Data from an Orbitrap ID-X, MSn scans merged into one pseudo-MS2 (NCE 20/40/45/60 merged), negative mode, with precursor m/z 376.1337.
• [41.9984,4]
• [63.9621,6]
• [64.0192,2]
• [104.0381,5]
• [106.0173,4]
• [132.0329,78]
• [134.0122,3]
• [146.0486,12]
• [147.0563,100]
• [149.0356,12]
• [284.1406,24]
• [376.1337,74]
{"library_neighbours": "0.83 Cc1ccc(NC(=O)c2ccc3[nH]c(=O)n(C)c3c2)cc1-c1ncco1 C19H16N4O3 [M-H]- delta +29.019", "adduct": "[M-H]-", "formula": "C18H23N3O4S", "fragments": "284.1406 C16H18N3O2-; 147.0563 C8H7N2O-; 132.0329 C7H4N2O-", "smiles": "Cn1c(=O)[nH]c2ccc(C(=O)N3CCS(=O)(=O)C4(CCCCC4)C3)cc21", "name": "4-(3-methyl-2-oxo-2,3-dihydro-1H-1,3-benzodiazole-5-carbonyl)-1lambda6-thia-4-azaspiro[5.5]undecane-1,1-dione"}
